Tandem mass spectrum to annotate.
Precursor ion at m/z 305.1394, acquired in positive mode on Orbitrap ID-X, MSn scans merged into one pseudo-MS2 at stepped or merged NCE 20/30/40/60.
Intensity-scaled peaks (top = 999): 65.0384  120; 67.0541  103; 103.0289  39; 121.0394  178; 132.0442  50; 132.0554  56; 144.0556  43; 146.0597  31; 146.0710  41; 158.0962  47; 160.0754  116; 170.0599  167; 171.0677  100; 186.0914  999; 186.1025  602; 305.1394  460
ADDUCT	[M+H]+
NEUTRAL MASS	304.1324
PRECURSOR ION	C18H17N4O+
FORMULA	C18H16N4O
RDBE	13
SMILES	N#Cc1ccc(N2CCCC(c3nc4ccccc4o3)C2)nc1
